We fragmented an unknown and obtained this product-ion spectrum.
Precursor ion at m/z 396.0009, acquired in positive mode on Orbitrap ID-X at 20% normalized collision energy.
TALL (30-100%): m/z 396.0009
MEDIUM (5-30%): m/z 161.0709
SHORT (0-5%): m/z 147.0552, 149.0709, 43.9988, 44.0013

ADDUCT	[M+H]+
NEUTRAL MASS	394.9939
PRECURSOR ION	C15H15BrN3O3S+
FRAGMENTS	161.0709 C9H9N2O+
FORMULA	C15H14BrN3O3S
RDBE	10
GROUPS	sulfonamide, benzene ring, furan, pyrazole, aryl bromide
SMILES	Cn1nccc1-c1ccc(CNS(=O)(=O)c2ccccc2Br)o1
